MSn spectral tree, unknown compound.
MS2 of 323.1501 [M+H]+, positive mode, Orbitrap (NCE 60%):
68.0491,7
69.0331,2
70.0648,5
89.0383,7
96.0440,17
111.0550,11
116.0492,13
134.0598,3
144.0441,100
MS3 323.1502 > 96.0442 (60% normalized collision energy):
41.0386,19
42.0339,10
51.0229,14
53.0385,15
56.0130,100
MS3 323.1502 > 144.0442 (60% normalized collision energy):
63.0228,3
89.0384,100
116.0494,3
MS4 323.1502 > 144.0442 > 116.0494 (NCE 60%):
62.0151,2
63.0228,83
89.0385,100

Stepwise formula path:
C18H19N4O2+ -(C13H13N3O)-> C5H6NO+
C18H19N4O2+ -(C9H13N3O)-> C9H6NO+ -(CO)-> C8H6N+
Formula: C18H18N4O2
Smiles: Cc1ccc(OC2CCN(C(=O)c3cc4ccccc4[nH]3)C2)nn1
